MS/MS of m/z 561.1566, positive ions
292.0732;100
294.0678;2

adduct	[2M+Na]+
formula	C11H15N3O3S
instrument	Bruker timsTOF Pro 2
collision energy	stepped 20/40/60 eV
ccs	210.8
